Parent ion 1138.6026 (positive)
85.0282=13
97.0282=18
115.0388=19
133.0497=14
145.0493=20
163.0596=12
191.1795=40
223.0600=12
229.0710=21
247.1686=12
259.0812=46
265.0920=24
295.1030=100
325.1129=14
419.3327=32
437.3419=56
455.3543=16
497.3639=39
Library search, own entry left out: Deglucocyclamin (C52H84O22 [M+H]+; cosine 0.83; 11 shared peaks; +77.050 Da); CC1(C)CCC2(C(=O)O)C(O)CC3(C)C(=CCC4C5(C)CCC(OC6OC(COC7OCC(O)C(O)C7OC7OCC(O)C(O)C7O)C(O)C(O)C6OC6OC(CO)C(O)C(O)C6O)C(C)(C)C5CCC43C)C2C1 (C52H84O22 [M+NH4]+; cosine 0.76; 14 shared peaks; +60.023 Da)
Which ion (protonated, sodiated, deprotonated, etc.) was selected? [M+NH4]+
Anyone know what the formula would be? C54H88O24
Can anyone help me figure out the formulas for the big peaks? 497.3639 C32H49O4+; 295.1030 C11H19O9+; 259.0812 C11H15O7+
Is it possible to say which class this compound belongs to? Lipids and lipid-like molecules > Prenol lipids > Triterpenoids
Biosynthesis-based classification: Terpenoids / Triterpenoids / Oleanane triterpenoids
Functional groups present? ester; alcohol; glycoside
Structure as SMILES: CC(=O)OC1CC(C)(C)CC2C13C(O)CC1(C)C4(C)CCC5C(C)(C)C(OC6OCC(OC7OC(CO)C(O)C(O)C7OC7OCC(O)C(O)C7O)C(O)C6OC6OC(CO)C(O)C(O)C6O)CCC5(C)C4CCC21OC3O
MS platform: Orbitrap ID-X
Collision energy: 20% (normalized)
